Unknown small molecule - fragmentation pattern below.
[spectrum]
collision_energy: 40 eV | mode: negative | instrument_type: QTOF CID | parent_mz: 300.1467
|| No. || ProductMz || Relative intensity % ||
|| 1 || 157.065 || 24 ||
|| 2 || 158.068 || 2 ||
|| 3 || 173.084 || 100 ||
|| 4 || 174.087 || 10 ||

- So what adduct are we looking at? [M-H]-
- Theoretical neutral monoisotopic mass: 301.1539
- Give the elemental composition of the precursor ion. C15H18N5O2-
- Major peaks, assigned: 173.084 C9H9N4-
- What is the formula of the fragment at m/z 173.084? C9H9N4-
- Identify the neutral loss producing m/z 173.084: C6H9NO2
- Composition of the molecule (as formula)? C15H19N5O2
- Rings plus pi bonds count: 9
- Which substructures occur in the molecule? urea, benzene ring
- Please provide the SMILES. O=C(NCc1nc(-c2ccccc2)n[nH]1)NCC1CCCO1
